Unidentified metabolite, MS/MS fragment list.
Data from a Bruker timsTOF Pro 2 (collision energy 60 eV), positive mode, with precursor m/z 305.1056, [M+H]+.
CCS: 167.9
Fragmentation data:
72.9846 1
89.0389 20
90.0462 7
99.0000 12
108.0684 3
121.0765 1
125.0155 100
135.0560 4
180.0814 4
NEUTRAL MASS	304.0979
PRECURSOR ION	C16H18ClN2O2+
FRAGMENTS	180.0814 C13H10N+; 135.0560 C7H7N2O+; 125.0155 C7H6Cl+; 90.0462 C7H6+; 89.0389 C7H5+
DIAGNOSTIC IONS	125.0155 = chlorobenzyl
FORMULA	C16H17ClN2O2
RDBE	9
GROUPS	amide, alcohol, aniline nitrogen, benzene ring, aryl chloride
SMILES	CC(O)C(=O)Nc1ccccc1NCc1ccc(Cl)cc1
